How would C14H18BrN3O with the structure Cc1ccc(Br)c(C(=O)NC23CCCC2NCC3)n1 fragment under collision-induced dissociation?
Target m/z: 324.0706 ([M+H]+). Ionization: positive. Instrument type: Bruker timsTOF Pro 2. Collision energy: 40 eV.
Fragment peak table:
**+++ (> 30 %)** 197.956 [C7H5BrNO+], 169.961 [C6H5BrN+], 110.097 [C7H12N+]
**++ (5–30 %)** 324.071 [C14H19BrN3O+], 214.982 [C7H8BrN2O+], 196.971 [C7H6BrN2+], 108.082 [C7H10N+], 93.071 [C7H9+], 82.066 [C5H8N+], 81.071 [C6H9+]
**+ (≤ 5 %)** 307.044 [C14H16BrN2O+], 111.081
CCS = 168.7
